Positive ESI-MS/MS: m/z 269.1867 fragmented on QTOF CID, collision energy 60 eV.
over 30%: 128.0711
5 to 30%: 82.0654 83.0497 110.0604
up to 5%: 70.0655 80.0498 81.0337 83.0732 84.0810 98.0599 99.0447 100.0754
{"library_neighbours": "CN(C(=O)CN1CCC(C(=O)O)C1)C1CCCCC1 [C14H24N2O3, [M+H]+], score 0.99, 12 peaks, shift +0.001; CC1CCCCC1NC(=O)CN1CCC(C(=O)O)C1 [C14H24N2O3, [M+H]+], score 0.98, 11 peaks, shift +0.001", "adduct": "[M+H]+", "candidate_formulas": "C14H24N2O3 (+2.7 ppm), C12H26F2N2S (+3.5 ppm), C9H25ClN6O (+5.9 ppm), C12H21FN6 (-6.5 ppm), C14H24F4 (-7.4 ppm); 10 CHNOPSFCl formulas within 10 ppm", "formula": "C14H24N2O3", "fragments": "128.0711 C6H10NO2+; 110.0604 C6H8NO+; 82.0654 C5H8N+", "diagnostic_ions": "70.0655 = pyrrolinium (proline/pyrrolidine immonium)", "smiles": "O=C(CN1CCC(C(=O)O)C1)NC1CCCCCC1", "name": "1-[(cycloheptylcarbamoyl)methyl]pyrrolidine-3-carboxylic acid"}
